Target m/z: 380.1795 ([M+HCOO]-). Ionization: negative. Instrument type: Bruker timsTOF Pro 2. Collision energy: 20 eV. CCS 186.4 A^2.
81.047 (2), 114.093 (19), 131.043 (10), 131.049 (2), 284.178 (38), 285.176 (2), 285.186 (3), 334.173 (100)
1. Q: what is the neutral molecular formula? C18H23F2N3O
2. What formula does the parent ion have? C19H24F2N3O3-
3. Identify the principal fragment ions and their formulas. 334.173 C18H22F2N3O-; 131.043 C5H5F2N2-; 114.093 C6H12NO-
4. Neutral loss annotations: CH2O2 (formic acid from the adduct) to 334.173
5. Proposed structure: CC(C)CCC(=O)NC(Cc1nccn1C(F)F)c1ccccc1
